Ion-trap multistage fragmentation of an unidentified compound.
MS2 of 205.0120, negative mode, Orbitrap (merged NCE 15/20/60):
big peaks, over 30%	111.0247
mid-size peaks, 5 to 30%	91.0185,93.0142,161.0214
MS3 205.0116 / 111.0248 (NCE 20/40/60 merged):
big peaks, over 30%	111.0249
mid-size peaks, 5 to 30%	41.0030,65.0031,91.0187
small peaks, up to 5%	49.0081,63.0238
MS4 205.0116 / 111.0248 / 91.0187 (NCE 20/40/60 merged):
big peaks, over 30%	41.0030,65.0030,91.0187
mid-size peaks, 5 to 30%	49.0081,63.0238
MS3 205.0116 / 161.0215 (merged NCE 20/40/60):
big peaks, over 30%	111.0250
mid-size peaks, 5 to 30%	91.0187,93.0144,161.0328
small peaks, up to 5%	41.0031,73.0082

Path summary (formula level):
C8H4F3O3-, minus C2F2O2 gives C6H4FO-, minus FH gives C6H3O-
C8H4F3O3-, minus CO2 gives C7H4F3O-
{"adduct": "[M-H]-", "formula": "C8H5F3O3", "smiles": "O=C(O)c1c(F)cccc1OC(F)F", "name": "2-(difluoromethoxy)-6-fluorobenzoic acid"}
